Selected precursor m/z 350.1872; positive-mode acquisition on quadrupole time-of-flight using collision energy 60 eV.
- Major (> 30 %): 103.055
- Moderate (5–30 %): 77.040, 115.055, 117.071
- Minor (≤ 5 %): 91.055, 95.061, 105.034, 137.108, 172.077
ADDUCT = [M+H]+
FORMULA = C21H23N3O2
FRAGMENTS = 172.077 C11H10NO+, 77.040 C6H5+
RDBE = 12
GROUPS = amide, benzene ring, pyridine
SMILES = Cc1nc(CCC(=O)N(c2cccnc2)C(C)C)oc1-c1ccccc1
